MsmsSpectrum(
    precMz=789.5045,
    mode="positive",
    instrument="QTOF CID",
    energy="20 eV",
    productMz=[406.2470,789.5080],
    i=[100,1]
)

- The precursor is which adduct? [2M+Na]+
- Which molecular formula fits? C23H33N3O2
- Major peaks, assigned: 406.2470 C23H33N3NaO2+
